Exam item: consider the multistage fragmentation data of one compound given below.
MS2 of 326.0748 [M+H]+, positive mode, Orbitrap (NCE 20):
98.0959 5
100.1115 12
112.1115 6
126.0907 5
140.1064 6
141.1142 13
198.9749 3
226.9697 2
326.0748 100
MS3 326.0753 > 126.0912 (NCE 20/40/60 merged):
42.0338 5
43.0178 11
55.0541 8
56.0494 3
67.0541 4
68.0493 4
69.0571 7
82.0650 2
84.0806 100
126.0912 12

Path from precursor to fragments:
C15H21BrNO2+ -(C8H9BrO)-> C7H12NO+
What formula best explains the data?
C15H20BrNO2
Best-matching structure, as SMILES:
Cc1cc(OCC(=O)N2CCC(C)CC2)ccc1Br
